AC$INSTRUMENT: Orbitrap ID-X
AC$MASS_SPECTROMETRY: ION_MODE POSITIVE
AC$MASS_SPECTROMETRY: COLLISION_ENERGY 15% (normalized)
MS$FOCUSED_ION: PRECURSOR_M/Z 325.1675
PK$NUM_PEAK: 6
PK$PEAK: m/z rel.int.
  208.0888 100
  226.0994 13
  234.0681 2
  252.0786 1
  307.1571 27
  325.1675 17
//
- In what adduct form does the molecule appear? [M+H]+
- Give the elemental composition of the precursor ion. C17H26ClN2O2+
- Determine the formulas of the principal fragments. 307.1571 C17H24ClN2O+, 226.0994 C12H17ClNO+, 208.0888 C12H15ClN+
- Assigned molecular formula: C17H25ClN2O2
- Sum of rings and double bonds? 6
- Functional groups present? alcohol, urea, benzene ring, piperidine, aryl chloride
- Annotated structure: CC(C)CNC(=O)N1CCC(C(O)c2ccc(Cl)cc2)CC1
